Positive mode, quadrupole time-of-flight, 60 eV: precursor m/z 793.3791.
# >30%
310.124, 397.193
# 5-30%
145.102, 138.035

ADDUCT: [2M+H]+
FORMULA: C23H25FN2O3
PRECURSOR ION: C46H51F2N4O6+
FRAGMENTS: 397.193 C23H26FN2O3+, 310.124 C19H17FNO2+, 145.102 C11H13+
SMILES: CC1(C(=O)Nc2ccc(C(=O)N3CCOCC3)c(F)c2)CCCc2ccccc21
NAME: N-[3-fluoro-4-(morpholine-4-carbonyl)phenyl]-1-methyl-1,2,3,4-tetrahydronaphthalene-1-carboxamide
